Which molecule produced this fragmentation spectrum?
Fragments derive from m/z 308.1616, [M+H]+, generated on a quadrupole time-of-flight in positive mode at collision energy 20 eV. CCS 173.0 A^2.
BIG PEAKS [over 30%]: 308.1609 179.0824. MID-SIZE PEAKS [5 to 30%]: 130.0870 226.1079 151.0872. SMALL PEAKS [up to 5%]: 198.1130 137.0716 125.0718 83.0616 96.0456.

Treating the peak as [M+H]+ leaves a neutral of 308.1616 - 1.0073 = 307.1543 Da.
Mass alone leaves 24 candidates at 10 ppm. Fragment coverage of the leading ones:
C15H21N3O4 +3.6 ppm, 96%
C10H22ClN7O2 +6.4 ppm, 30%
C9H22N7O3P +7.0 ppm, 40%
C10H19F2N7O2 -8.2 ppm, 26%
C11H23FN5O2P -9.8 ppm, 29%
C15H21N3O4 explains the most fragment signal, so it is taken as the formula (+3.6 ppm, 7 rings plus double bonds).
Sub-formulas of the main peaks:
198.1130 C10H16NO3+, loss of C5H6N2O
179.0824 C9H11N2O2+, loss of C6H11NO2
151.0872 C8H11N2O+, loss of C7H11NO3
137.0716 C7H9N2O+, loss of C8H13NO3
130.0870 C6H12NO2+, loss of C9H10N2O2
125.0718 C6H9N2O+, loss of C9H13NO3
Our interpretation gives 1-[4-(3-cyclopropyl-1,2,4-oxadiazol-5-yl)butanoyl]-3-methylpyrrolidine-3-carboxylic acid (C15H21N3O4): CC1(C(=O)O)CCN(C(=O)CCCc2nc(C3CC3)no2)C1
